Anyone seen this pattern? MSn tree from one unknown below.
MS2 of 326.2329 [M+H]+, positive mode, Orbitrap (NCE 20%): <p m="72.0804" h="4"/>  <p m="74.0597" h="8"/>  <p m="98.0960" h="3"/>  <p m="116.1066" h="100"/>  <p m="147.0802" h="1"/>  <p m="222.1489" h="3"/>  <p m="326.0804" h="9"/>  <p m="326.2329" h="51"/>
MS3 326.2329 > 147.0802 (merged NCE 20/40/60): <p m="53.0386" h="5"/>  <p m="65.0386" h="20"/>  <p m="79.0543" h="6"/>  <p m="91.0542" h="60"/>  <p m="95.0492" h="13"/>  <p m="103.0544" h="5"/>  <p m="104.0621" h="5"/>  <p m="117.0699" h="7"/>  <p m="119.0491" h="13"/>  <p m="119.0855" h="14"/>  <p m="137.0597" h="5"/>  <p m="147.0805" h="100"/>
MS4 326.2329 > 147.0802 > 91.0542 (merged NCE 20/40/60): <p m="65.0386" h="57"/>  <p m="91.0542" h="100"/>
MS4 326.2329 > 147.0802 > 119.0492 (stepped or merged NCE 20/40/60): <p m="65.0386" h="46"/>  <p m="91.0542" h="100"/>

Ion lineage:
C18H32NO4+ -(C8H21NO3)-> C10H11O+ -(C3H4O)-> C7H7+
C18H32NO4+ -(C8H21NO3)-> C10H11O+ -(C2H4)-> C8H7O+
Give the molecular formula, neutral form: C18H31NO4. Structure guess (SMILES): CC(C)NCC(O)COc1ccc(COCCOC(C)C)cc1. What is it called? Bisoprolol.
